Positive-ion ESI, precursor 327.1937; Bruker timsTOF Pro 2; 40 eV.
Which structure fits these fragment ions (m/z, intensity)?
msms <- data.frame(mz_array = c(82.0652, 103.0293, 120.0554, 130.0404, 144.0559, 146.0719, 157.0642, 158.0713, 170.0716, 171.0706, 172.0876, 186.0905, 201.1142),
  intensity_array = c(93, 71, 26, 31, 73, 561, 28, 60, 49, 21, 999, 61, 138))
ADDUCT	[M+H]+
NEUTRAL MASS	326.1855
PRECURSOR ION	C17H23N6O+
FORMULA	C17H22N6O
SMILES	CC(C)(C)c1nc(CN2CCN(c3cc(C#N)ccn3)CC2)no1
